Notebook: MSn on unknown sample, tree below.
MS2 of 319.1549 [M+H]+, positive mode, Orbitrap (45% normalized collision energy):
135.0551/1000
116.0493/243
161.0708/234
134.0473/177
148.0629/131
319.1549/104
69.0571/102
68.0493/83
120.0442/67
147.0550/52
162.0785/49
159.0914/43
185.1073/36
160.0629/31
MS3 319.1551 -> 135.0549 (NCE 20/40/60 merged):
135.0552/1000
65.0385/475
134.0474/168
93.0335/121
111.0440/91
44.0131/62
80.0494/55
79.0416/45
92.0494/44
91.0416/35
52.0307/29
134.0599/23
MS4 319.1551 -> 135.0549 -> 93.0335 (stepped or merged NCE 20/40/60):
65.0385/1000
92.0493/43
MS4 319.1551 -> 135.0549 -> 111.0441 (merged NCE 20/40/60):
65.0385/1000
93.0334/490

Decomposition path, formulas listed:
C19H19N4O+ -(C12H12N2)-> C7H7N2O+ -(CH2N2)-> C6H5O+
Question: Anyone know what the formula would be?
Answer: C19H18N4O
Question: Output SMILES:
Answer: N#Cc1cccc(CN2CCN(c3nc4ccccc4o3)CC2)c1
